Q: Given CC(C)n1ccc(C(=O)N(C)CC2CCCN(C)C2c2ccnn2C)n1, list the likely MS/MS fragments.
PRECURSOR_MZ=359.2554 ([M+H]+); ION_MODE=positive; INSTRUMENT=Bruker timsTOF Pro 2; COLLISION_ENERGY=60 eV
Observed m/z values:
**large** 95.0242 [C4H3N2O+] / 137.0711 [C7H9N2O+]
**medium** 110.0966 [C7H12N+]
**small** 94.0653 [C6H8N+] / 135.0922 [C8H11N2+] / 96.0809 [C6H10N+] / 95.0606 [C5H7N2+] / 97.0885 [C6H11N+] / 133.0759 [C8H9N2+] / 82.0651 [C5H8N+]
Ion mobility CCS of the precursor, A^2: 186.1
